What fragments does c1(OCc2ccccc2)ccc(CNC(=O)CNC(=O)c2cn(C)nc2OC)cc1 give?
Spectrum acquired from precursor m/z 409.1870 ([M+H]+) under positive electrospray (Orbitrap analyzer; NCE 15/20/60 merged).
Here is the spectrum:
71.0600	25 = C3H7N2+
91.0540	999 = C7H7+
139.0499	738 = C6H7N2O2+
168.0767	114 = C7H10N3O2+
196.0717	636 = C8H10N3O3+
197.0961	609 = C14H13O+
